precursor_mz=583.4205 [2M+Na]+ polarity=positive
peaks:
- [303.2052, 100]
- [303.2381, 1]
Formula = C16H28N2O2
Fragments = 303.2052 C16H28N2NaO2+
Instrument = Bruker timsTOF Pro 2
Collision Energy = 60 eV
Ccs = 249.6
